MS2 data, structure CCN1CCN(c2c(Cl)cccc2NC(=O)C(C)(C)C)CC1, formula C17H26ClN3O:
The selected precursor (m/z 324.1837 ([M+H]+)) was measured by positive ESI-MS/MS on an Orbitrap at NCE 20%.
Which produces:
57.070   10 "C4H9+"
135.080   5
238.111   2 "C12H17ClN3+"
240.138   3
324.184   100 "C17H27ClN3O+"
